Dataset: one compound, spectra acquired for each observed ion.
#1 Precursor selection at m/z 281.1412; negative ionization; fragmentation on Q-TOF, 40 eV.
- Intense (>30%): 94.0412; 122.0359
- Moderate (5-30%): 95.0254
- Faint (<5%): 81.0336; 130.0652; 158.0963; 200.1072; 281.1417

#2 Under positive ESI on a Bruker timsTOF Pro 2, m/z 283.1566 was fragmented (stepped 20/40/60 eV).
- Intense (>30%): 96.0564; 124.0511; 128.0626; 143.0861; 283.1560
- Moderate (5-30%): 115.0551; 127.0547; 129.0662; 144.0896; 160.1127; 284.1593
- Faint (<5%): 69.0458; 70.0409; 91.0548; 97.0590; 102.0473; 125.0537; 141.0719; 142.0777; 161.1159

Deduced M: 282.1485 from 281.1412 as [M-H]-, 282.1493 from 283.1566 as [M+H]+.
Top-ranked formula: C16H18N4O. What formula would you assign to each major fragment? from the [M-H]- precursor, 122.0359 C5H4N3O-; 94.0412 C4H4N3-. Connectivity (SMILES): O=C(CCc1nnc[nH]1)N1CC2CCC1c1ccccc12.
